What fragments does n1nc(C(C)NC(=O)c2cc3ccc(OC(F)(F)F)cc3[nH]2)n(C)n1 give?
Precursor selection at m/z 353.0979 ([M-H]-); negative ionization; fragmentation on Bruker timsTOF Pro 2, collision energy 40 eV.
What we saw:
{"mass_to_charge": [200.0331, 84.9916, 269.0551, 134.0422, 295.0576, 310.0811, 131.0376, 225.0283, 199.0242],
 "RelativeIntensity": [100, 60, 56, 34, 25, 12, 9, 6, 4],
 "label": ["C9H5F3NO-", "CF3O-", "C12H8F3N2O2-", "", "C11H6F3N6O-", "", "", "C10H4F3N2O-", ""]}
